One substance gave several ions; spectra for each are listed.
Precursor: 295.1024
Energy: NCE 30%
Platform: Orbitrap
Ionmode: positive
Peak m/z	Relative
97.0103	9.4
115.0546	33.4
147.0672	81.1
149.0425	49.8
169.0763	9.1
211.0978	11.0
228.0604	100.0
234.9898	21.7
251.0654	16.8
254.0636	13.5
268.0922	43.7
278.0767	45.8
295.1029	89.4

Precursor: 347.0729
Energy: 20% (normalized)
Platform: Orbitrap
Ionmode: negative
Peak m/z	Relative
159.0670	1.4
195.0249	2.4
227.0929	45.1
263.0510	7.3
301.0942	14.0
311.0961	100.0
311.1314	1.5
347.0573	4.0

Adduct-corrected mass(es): 312.1057 from 295.1024 as [M+H-H2O]+, 312.1035 from 347.0729 as [M+Cl]-.
Question: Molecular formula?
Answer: C16H16N4OS
Question: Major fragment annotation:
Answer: from the [M+Cl]- precursor, 311.0961 C16H15N4OS-, 263.0510 C15H9N3S-, 227.0929 C12H11N4O-
Question: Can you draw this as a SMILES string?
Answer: OC(CNc1ncnc2ncccc12)(c1cccs1)C1CC1
